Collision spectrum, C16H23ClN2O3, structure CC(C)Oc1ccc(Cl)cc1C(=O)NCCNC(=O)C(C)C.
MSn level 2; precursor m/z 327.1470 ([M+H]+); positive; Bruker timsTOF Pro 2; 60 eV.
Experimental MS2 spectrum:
#1 198.032,10 (C9H9ClNO2+)
#2 179.026,5 (C10H8ClO+)
#3 154.990,100 (C7H4ClO2+)
#4 126.995,48 (C6H4ClO+)
#5 114.092,41 (C6H12NO+)
#6 99.000,59 (C5H4Cl+)
#7 72.984,10
CCS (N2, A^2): 178.9
